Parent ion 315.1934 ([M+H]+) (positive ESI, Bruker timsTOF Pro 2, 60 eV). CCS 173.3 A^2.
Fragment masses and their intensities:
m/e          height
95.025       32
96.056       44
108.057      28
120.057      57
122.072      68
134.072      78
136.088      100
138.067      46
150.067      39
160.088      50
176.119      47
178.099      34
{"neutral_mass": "314.1855", "precursor_ion": "C16H23N6O+", "fragments": "176.119 C10H14N3+, 160.088 C9H10N3+, 138.067 C6H8N3O+, 136.088 C7H10N3+, 134.072 C7H8N3+, 122.072 C6H8N3+, 120.057 C6H6N3+, 96.056 C4H6N3+", "formula": "C16H22N6O", "rdbe": "9", "groups": "aniline nitrogen; piperidine; pyrimidine", "smiles": "CCOc1cc(N2CCCC(c3nncn3C3CC3)C2)ncn1", "name": "4-[3-(4-cyclopropyl-4H-1,2,4-triazol-3-yl)piperidin-1-yl]-6-ethoxypyrimidine"}
